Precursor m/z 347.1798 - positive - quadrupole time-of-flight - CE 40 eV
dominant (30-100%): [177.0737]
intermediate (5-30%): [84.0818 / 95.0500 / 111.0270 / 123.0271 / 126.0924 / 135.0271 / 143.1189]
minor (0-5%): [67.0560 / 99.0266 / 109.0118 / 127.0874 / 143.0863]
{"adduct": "[M+H]+", "neutral_mass": "346.1715", "precursor_ion": "C19H27N2O2S+", "formula": "C19H26N2O2S", "smiles": "CC(=O)N1CCC(NC(=O)C2(Sc3ccccc3)CCCC2)CC1"}
